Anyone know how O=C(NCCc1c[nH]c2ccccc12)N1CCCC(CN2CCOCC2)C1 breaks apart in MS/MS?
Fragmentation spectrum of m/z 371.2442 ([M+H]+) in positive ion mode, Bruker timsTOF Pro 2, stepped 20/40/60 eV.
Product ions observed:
**+++ (above 30% of base peak)** 100.0763; 371.2449
**++ (5-30%)** 98.0971; 144.0812; 185.1651; 211.1445
**+ (below 5%)** 124.0762; 187.0873; 284.1760
CCS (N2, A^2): 180.8
